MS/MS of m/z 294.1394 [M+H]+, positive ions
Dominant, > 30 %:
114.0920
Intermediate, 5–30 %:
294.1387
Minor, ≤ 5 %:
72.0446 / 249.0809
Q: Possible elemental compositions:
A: C13H19N5OS (+3.7 ppm), C12H21ClFN3O2 (+5.1 ppm), C15H17F2N3O (-6.3 ppm), C7H19ClF3N7 (-7.3 ppm), C8H19F4N5S (+8.2 ppm); 23 CHNOPSFCl formulas within 10 ppm
Q: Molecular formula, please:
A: C13H19N5OS
Q: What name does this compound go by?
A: 4-({5,7-dimethyl-[1,2,4]triazolo[4,3-c]pyrimidin-3-yl}sulfanyl)-N,N-dimethylbutanamide
Q: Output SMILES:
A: Cc1cc2nnc(SCCCC(=O)N(C)C)n2c(C)n1
Q: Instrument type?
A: Bruker timsTOF Pro 2
Q: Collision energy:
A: 20 eV
Q: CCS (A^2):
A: 167.7
